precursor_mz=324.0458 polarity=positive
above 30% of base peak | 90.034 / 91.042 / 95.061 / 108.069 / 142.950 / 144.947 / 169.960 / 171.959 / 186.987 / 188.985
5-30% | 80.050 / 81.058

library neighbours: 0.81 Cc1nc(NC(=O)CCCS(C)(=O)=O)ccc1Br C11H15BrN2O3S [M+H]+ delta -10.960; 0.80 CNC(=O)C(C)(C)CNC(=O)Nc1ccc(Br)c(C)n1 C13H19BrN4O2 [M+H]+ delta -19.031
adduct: [M+H]+
formula: C12H14BrN5O
fragments: 169.960 C6H5BrN+, 108.069 C6H8N2+, 95.061 C5H7N2+
smiles: Cc1nc(NC(=O)NCCc2cn[nH]c2)ccc1Br
name: 1-(5-bromo-6-methylpyridin-2-yl)-3-[2-(1H-pyrazol-4-yl)ethyl]urea
instrument: Bruker timsTOF Pro 2
collision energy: 60 eV
ccs: 163.6
